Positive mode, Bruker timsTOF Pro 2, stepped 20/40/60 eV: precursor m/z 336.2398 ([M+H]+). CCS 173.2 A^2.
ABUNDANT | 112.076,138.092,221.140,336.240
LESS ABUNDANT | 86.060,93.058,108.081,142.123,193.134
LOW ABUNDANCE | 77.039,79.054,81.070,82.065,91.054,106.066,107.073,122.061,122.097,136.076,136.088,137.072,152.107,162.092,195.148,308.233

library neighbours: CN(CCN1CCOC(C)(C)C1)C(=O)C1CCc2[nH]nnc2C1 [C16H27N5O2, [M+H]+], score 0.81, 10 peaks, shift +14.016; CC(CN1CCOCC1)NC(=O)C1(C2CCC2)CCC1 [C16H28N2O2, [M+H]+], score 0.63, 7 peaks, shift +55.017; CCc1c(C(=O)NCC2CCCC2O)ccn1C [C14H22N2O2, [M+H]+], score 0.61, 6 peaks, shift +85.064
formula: C17H29N5O2
fragments: 221.140 C11H17N4O+; 138.092 C8H12NO+; 112.076 C6H10NO+
smiles: N1(CCN(C)C(=O)C2CCc3nnn(C)c3C2)CCOC(C)(C)C1
